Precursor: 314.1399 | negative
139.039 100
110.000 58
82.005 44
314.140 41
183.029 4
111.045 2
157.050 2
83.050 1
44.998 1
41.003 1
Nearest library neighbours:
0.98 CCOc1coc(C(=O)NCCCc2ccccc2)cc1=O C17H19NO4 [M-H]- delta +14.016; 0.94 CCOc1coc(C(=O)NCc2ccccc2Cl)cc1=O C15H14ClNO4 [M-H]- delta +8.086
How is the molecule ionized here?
[M-H]-
Candidate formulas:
C9H23FN5O4P (0.0 ppm), C18H21NO4 (+0.4 ppm), C13H24F3NO2S (-2.6 ppm), C13H22ClN5O2 (+3.1 ppm), C19H22FNS (+4.7 ppm); 17 CHNOPSFCl formulas within 5 ppm
Molecular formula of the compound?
C18H21NO4
Which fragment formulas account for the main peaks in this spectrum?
139.039 C7H7O3-, 110.000 C5H2O3-, 82.005 C4H2O2-
Identify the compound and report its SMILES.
CCCCc1ccc(NC(=O)c2cc(=O)c(OCC)co2)cc1
Annotated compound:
N-(4-butylphenyl)-5-ethoxy-4-oxo-4H-pyran-2-carboxamide
Instrument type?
Orbitrap ID-X
Collision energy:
NCE 20/30/60 merged
